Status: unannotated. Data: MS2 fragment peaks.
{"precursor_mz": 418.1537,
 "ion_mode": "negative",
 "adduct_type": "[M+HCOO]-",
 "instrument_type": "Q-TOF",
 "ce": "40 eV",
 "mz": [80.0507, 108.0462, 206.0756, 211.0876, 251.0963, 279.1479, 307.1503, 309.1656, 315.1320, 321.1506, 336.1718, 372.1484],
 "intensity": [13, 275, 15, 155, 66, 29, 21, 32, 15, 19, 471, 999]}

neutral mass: 373.1557
fragments: 372.1484 C20H23ClN3O2-, 336.1718 C20H22N3O2-, 251.0963 C13H16ClN2O-, 211.0876 C13H11N2O-, 108.0462 C6H6NO-
formula: C20H24ClN3O2
rdbe: 10
groups: amide; aniline nitrogen; benzene ring; pyridine; piperidine; aryl chloride
smiles: CC1CCCCN1C(=O)c1ccc(NCc2ccn(C)c(=O)c2)cc1Cl
